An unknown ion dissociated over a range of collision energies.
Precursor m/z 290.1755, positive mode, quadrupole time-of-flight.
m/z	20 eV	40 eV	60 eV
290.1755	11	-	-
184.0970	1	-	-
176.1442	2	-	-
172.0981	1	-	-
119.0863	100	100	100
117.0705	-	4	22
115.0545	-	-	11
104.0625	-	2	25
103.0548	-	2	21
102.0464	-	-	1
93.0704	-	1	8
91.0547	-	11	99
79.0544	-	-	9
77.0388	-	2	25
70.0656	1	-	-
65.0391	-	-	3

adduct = [M+H]+
formula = C17H23NO3
smiles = c1(CN(C(=O)C2COCCO2)C2CC2)ccc(C)c(C)c1
